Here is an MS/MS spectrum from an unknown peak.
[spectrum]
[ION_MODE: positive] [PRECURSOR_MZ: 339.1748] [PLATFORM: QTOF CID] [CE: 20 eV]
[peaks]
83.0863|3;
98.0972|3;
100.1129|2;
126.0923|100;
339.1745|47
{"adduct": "[M+H]+", "formula": "C17H26N2O3S", "smiles": "C(CNC(=O)N1CCCCCC1)S(=O)(=O)CCc1ccccc1"}
